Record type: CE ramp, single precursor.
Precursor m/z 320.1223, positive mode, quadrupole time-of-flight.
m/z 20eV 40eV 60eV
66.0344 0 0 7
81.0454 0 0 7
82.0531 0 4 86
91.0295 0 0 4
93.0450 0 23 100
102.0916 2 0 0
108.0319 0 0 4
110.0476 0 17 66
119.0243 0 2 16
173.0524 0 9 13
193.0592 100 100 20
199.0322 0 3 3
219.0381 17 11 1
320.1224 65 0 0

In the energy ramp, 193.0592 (C7H8F3N2O+) starts as the base peak and 93.0450 (C5H5N2+) ends as it.
ADDUCT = [M+H]+
FORMULA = C13H16F3N3O3
SMILES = CC1(NC(=O)Nc2ccnc(OCC(F)(F)F)c2)CCOC1
